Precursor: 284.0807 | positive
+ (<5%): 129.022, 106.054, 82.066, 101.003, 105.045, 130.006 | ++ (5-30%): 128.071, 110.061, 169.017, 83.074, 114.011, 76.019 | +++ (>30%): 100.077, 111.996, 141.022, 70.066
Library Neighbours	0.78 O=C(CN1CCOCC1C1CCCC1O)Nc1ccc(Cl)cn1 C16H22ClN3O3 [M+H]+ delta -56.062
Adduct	[M+H]+
Candidate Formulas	C9H15ClFN3O4 (-0.3 ppm), C9H17NO7S (+3.0 ppm), C12H14ClN3O3 (+3.7 ppm), C9H18ClN3O3S (-8.2 ppm), C7H12ClF2N7O (-9.1 ppm); 34 CHNOPSFCl formulas within 10 ppm
Formula	C12H14ClN3O3
Fragments	169.017 C7H6ClN2O+; 141.022 C6H6ClN2+; 128.071 C6H10NO2+; 111.996 C5H3ClN+; 110.061 C6H8NO+; 100.077 C5H10NO+; 83.074 C5H9N+; 70.066 C4H8N+
Diagnostic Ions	70.066 = pyrrolinium (proline/pyrrolidine immonium)
Smiles	O=C(CN1CCCC1C(=O)O)Nc1ccc(Cl)cn1
Name	1-{[(5-chloropyridin-2-yl)carbamoyl]methyl}pyrrolidine-2-carboxylic acid
Instrument	Bruker timsTOF Pro 2
Collision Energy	60 eV
